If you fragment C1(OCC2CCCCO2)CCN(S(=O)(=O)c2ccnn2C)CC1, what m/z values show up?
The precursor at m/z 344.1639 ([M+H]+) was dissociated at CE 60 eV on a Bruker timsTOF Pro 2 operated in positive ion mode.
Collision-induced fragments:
68.0503 3 C4H6N+
79.0552 5 C6H7+
81.0459 21 C4H5N2+
81.0706 6 C6H9+
82.0533 10 C4H6N2+
82.0660 7 C5H8N+
83.0611 5 C4H7N2+
83.0748 2 C5H9N+
95.0613 3
97.0405 94
101.0175 10 C3H5N2S+
145.0073 100 C4H5N2O2S+
147.0234 4
174.0335 10 C5H8N3O2S+
